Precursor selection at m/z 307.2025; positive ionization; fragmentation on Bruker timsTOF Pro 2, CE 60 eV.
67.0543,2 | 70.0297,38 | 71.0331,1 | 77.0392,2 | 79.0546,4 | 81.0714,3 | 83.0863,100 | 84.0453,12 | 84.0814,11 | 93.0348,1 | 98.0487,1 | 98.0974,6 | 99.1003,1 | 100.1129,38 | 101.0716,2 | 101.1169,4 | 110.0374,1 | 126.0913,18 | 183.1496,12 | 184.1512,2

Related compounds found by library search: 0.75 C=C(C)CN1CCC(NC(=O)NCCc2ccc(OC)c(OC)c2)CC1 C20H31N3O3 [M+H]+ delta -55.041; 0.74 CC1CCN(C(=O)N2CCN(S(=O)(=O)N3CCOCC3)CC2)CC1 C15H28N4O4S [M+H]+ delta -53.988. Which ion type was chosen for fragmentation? [M+H]+. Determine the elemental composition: C17H26N2O3. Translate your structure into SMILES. COc1cccc(OC(C)CNC(=O)N2C(C)CCC2C)c1.
